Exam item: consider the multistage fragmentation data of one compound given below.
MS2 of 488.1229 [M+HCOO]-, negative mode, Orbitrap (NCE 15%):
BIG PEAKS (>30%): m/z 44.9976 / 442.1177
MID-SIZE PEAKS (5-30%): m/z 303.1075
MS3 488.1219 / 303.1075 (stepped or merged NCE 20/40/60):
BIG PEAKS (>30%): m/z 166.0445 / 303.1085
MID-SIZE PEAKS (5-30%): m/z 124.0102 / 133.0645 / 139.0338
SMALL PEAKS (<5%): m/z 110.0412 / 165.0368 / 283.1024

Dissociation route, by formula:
C22H23FN5O3S2-, minus C7H7NO3S gives C15H16FN4S-
{"formula": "C21H22FN5OS2", "smiles": "O=C(CSc1cc(N2CCN(c3ccccc3F)CC2)ncn1)NCc1cccs1"}
